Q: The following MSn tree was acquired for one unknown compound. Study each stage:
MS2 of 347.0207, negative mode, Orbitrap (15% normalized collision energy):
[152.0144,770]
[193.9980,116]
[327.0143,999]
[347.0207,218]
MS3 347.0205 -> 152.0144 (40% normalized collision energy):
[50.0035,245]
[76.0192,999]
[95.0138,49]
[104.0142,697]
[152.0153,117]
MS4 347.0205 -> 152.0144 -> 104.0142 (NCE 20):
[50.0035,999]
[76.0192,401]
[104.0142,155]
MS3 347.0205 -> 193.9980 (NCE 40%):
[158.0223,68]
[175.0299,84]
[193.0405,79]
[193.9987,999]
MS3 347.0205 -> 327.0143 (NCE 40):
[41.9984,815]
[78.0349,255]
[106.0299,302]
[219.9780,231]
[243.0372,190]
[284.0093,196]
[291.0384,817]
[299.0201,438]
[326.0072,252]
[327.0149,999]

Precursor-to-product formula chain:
C14H8ClF4N2O2- -(C7H4FNO2)-> C7H4ClF3N-
C14H8ClF4N2O2- -(FH)-> C14H7ClF3N2O2-
Adduct	[M-H]-
Formula	C14H9ClF4N2O2
Name	1-(4-chloro-3-(trifluoromethyl)phenyl)-3-(2-fluoro-4-hydroxyphenyl)urea
Smiles	O=C(Nc1ccc(Cl)c(C(F)(F)F)c1)Nc1ccc(O)cc1F
